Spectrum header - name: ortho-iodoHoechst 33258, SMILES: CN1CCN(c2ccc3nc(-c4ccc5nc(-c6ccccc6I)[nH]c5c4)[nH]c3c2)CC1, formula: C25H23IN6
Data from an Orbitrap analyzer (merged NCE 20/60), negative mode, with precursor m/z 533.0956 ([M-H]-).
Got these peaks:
# tall
533.0935 [C25H22IN6-] 405.1821 [C25H21N6-] 126.9047 [I-]
# medium
406.1897 [C25H22N6-] 346.1084 321.1035
# short
334.1089 [C21H12N5-]
